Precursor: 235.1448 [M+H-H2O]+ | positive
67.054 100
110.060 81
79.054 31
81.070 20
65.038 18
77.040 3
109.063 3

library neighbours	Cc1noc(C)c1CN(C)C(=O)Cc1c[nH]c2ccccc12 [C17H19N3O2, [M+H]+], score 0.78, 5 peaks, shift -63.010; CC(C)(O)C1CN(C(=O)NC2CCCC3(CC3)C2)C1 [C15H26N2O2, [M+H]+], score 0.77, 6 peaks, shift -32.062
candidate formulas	C13H20N2O3 (+2.8 ppm), C11H25O4P (-3.8 ppm), C12H25ClO3 (-4.5 ppm), C13H23ClF2 (+9.7 ppm); 10 CHNOPSFCl formulas within 10 ppm
formula	C13H20N2O3
fragments	110.060 C6H8NO+, 81.070 C6H9+, 79.054 C6H7+, 67.054 C5H7+, 65.038 C5H5+
groups	carboxylic acid, urea, pyrrolidine
smiles	O=C(O)C(CNC(=O)N1CC2CC1C2)C1CCC1
instrument	Bruker timsTOF Pro 2
collision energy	40 eV
ccs	154.6
